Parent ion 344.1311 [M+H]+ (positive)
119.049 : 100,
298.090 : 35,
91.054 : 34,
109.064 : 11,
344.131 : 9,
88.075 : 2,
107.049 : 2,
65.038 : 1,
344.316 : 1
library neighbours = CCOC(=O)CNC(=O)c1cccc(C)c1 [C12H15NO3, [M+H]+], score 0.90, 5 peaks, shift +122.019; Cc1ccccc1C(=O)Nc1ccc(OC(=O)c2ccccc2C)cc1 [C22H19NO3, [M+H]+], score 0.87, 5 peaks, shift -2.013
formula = C19H21NO3S
neutral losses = C2H6O (ethanol) to 298.090
groups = ester; amide; benzene ring; thiophene
smiles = CCOC(=O)c1c(NC(=O)c2cccc(C)c2)sc2c1CCCC2
name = ethyl 2-[(3-methylbenzoyl)amino]-4,5,6,7-tetrahydro-1-benzothiophene-3-carboxylate
instrument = Orbitrap ID-X
collision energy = merged NCE 20/30/60
